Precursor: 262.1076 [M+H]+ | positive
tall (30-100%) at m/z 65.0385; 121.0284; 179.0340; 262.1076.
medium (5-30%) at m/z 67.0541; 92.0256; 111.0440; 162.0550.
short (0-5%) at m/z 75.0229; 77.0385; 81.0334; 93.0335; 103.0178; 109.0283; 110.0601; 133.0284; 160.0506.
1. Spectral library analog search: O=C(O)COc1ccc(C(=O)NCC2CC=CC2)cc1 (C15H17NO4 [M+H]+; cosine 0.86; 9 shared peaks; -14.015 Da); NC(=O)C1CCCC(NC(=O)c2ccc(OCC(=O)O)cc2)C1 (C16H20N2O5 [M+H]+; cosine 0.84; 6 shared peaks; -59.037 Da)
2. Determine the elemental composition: C14H15NO4
3. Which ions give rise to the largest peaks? 179.0340 C9H7O4+, 121.0284 C7H5O2+, 65.0385 C5H5+
4. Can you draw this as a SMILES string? O=C(O)COc1ccc(C(=O)N2CC=CCC2)cc1
5. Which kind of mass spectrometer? Orbitrap ID-X, MSn scans merged into one pseudo-MS2
6. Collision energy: stepped or merged NCE 20/30/40/60
